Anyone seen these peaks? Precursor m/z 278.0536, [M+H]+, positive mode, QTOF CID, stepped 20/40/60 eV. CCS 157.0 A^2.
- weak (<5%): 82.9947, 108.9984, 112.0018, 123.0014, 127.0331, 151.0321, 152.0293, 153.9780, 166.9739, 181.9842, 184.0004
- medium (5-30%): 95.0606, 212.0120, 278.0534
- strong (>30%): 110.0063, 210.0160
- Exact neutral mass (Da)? 277.0456
- Parent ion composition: C11H12N5S2+
- Note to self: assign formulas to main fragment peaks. 210.0160 C8H8N3S2+, 110.0063 C5H4NS+, 95.0606 C5H7N2+
- Determine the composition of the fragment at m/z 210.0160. C8H8N3S2+
- Assign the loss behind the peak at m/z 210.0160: C3H4N2
- Formula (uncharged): C11H11N5S2
- What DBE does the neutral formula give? 9
- Contained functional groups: thioether, thiophene, pyrazole
- What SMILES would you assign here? c1csc(-c2nnc(SCCn3cccn3)[nH]2)c1
